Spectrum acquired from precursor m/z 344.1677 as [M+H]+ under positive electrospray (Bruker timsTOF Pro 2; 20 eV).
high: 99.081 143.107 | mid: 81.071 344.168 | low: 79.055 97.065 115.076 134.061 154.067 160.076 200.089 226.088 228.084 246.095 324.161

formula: C17H23F2NO4
precursor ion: C17H24F2NO4+
fragments: 143.107 C8H15O2+; 99.081 C6H11O+; 81.071 C6H9+
rdbe: 6
smiles: Cc1cccc(OC(F)F)c1NC(=O)C(C)OCC1CCCCO1
